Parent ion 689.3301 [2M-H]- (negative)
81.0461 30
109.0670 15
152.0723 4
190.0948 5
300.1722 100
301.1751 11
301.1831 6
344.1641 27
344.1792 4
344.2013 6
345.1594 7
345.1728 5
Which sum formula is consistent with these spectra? C18H23N3O4. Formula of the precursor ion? C36H45N6O8-. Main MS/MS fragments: 300.1722 C17H22N3O2-, 109.0670 C7H9O-, 81.0461 C4H5N2-. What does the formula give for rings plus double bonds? 9. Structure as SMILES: Cc1c(C(=O)O)cnn1C1CCN(C(=O)c2occc2C(C)C)CC1. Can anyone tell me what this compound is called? 5-methyl-1-{1-[3-(propan-2-yl)furan-2-carbonyl]piperidin-4-yl}-1H-pyrazole-4-carboxylic acid. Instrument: Bruker timsTOF Pro 2. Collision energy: 60 eV. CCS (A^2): 268.0.
